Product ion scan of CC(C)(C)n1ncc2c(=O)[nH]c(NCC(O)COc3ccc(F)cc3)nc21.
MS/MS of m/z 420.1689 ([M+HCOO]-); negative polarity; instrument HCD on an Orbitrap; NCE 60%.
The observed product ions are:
strong (>30%): 111.0246 [C6H4FO-]
medium (5-30%): 67.0296 175.0493 176.0571 178.0728 [C7H8N5O-] 188.0571 191.0932 [C9H11N4O-] 206.0676 [C8H8N5O2-] 232.1197 244.1196 262.1302 [C12H16N5O2-]
weak (<5%): 91.0184 [C6H3O-] 133.0151 [C5HN4O-] 174.0415 205.0598 [C8H7N5O2-] 234.1353
